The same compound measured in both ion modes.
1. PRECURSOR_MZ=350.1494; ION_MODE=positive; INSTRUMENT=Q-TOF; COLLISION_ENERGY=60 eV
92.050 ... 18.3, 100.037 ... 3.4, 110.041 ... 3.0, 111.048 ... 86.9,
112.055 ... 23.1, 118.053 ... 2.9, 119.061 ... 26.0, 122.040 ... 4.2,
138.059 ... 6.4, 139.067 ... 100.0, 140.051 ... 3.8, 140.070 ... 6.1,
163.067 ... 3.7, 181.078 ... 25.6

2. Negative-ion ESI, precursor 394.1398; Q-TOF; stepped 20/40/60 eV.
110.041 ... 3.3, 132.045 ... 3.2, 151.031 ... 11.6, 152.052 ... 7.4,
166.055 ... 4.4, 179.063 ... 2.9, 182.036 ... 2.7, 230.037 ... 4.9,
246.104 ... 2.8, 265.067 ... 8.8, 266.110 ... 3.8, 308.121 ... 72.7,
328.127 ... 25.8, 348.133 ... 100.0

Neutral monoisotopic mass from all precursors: 349.1421 from 350.1494 as [M+H]+; 349.1416 from 394.1398 as [M+HCOO]-.
So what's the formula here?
C15H19F4N3O2
Assigned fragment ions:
from the [M+HCOO]- precursor, 348.133 C15H18F4N3O2-, 328.127 C15H17F3N3O2-, 308.121 C15H16F2N3O2-, 152.052 C8H7FNO-, 151.031 C7H4FN2O-
Predicted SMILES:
CC(=O)Nc1ccc(F)c(NCC(=O)N(CC(F)(F)F)C(C)C)c1
What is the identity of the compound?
2-[(5-acetamido-2-fluorophenyl)amino]-N-(propan-2-yl)-N-(2,2,2-trifluoroethyl)acetamide
